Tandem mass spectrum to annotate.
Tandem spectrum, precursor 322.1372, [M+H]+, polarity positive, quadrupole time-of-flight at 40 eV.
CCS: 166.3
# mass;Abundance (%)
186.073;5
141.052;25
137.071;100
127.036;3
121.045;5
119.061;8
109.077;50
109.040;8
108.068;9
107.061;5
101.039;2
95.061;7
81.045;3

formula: C16H17F2N3O2
smiles: O=C(CCc1cc(F)ccc1F)NC1(c2ncc[nH]2)CCOC1
